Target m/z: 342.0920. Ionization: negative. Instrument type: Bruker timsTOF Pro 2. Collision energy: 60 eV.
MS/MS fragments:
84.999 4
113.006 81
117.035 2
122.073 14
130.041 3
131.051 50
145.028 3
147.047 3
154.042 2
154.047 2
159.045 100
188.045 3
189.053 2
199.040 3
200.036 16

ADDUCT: [M-H]-
FORMULA: C17H17N3O3S
SMILES: C=CCn1c(C)nnc1SCc1cc(=O)oc2c(C)c(O)ccc12
